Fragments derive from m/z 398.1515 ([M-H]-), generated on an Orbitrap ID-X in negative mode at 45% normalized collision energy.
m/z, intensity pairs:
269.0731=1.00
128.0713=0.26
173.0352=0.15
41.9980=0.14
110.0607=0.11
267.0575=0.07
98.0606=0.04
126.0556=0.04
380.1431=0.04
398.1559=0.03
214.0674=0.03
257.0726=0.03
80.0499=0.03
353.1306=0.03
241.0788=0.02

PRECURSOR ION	C21H21FN3O4-
FRAGMENTS	380.1431 C21H19FN3O3-, 269.0731 C15H10FN2O2-, 173.0352 C9H5N2O2-, 128.0713 C6H10NO2-, 126.0556 C6H8NO2-, 110.0607 C6H8NO-, 98.0606 C5H8NO-, 41.9980 CNO-
DIAGNOSTIC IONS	41.9980 = cyanate
FORMULA	C21H22FN3O4
GROUPS	amide, benzene ring, aryl fluoride
SMILES	NC(=O)C1(CNC(=O)c2cccc(NC(=O)c3ccc(F)cc3)c2)CCOCC1
